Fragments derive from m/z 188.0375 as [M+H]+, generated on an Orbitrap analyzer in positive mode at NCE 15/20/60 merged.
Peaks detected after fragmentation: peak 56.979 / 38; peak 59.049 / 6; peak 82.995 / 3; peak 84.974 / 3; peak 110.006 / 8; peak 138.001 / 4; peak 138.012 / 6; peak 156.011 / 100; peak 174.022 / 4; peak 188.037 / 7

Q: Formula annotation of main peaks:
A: 174.022 C6H8NO3S+; 156.011 C6H6NO2S+; 138.001 C6H4NOS+; 110.006 C5H4NS+; 59.049 C3H7O+
Q: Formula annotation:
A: C7H9NO3S
Q: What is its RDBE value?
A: 4
Q: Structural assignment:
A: COC(C)c1nc(C(=O)O)cs1
